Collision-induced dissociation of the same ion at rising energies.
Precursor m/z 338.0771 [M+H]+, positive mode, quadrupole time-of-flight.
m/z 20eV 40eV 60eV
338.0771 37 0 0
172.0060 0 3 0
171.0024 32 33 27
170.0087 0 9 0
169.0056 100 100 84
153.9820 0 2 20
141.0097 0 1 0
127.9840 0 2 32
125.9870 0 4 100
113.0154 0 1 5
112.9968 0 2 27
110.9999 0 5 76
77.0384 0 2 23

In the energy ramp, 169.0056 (C8H6ClO2+) starts as the base peak and 125.9870 (C6H3ClO+) ends as it.
Fragments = 169.0056 C8H6ClO2+; 153.9820 C7H3ClO2+; 125.9870 C6H3ClO+; 110.9999 C6H4Cl+; 77.0384 C6H5+
Formula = C14H15ClF3NO3
Smiles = COc1cc(Cl)ccc1C(=O)N1CCCC(O)(C(F)(F)F)C1
